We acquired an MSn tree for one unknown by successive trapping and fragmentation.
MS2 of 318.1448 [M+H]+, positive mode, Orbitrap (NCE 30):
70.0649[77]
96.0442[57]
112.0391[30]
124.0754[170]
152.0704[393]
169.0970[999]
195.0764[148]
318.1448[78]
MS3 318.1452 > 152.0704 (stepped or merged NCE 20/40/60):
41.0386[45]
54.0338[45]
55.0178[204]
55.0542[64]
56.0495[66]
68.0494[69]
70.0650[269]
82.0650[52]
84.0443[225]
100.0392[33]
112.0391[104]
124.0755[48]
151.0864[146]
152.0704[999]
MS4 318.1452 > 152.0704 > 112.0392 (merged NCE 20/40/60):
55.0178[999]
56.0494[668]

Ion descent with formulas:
C16H20N3O4+ -(C8H10N2O2)-> C8H10NO2+ -(C3H4)-> C5H6NO2+
Chemical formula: C16H19N3O4
What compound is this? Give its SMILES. COc1ccc(NC(=O)N2CC(CN3C(=O)CCC3=O)C2)cc1
